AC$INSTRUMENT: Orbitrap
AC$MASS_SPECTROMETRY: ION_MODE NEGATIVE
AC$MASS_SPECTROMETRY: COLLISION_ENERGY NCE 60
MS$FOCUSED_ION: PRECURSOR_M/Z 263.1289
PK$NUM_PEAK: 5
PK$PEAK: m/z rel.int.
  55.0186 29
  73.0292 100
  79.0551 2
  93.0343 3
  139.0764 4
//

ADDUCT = [M-H]-
NEUTRAL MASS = 264.1362
CANDIDATE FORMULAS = C15H20O4 (+0.1 ppm), C8H20N6O2S (-2.5 ppm), C9H21N4O3P (+4.0 ppm), C8H17F5N4 (-4.4 ppm), C16H16N4 (-5.0 ppm); 8 CHNOPSFCl formulas within 5 ppm
FORMULA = C15H20O4
FRAGMENTS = 73.0292 C3H5O2-, 55.0186 C3H3O-
SMILES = O=C1OC2C=C(C)CCC=C(C(=O)O)CCC2C1C
